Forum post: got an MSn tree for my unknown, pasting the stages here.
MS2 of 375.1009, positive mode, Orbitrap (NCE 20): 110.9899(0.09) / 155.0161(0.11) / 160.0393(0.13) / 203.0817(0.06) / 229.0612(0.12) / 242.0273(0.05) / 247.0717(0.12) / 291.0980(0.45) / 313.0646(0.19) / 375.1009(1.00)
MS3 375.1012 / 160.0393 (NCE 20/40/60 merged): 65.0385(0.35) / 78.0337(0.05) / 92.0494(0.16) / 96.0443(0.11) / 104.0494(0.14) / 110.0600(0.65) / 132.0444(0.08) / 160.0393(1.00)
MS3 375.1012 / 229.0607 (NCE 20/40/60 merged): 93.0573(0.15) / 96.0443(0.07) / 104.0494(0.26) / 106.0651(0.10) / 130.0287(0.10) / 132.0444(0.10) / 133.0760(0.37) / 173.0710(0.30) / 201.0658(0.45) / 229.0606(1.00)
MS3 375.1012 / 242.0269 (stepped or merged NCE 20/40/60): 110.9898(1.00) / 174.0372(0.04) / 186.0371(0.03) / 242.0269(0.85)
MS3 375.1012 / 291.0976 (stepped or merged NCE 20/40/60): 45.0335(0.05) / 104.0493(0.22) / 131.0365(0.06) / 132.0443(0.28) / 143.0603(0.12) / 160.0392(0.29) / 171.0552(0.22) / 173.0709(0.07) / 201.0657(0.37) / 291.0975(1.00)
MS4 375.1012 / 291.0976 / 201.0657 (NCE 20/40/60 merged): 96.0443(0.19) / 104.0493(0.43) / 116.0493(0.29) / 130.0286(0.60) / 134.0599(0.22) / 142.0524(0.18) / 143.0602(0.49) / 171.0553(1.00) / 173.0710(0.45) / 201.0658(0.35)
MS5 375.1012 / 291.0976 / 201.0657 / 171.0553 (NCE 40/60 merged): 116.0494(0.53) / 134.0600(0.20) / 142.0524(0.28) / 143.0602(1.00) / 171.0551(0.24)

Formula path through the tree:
C18H19N2O5S+, minus C9H13NO3S gives C9H6NO2+
C18H19N2O5S+, minus C6H10O2S gives C12H9N2O3+
C18H19N2O5S+, minus C5H11NO3 gives C13H8NO2S+
C18H19N2O5S+, minus C4H4S gives C14H15N2O5+, minus C3H6O3 gives C11H9N2O2+, minus CH2O gives C10H7N2O+
1. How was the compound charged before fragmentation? [M+H]+
2. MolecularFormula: C18H18N2O5S
3. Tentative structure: O=C(C1=C(O)C(=O)N(CCOCCO)C1c1ccccn1)c1cccs1
4. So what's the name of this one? 4-hydroxy-1-[2-(2-hydroxyethoxy)ethyl]-2-pyridin-2-yl-3-(thiophene-2-carbonyl)-2H-pyrrol-5-one
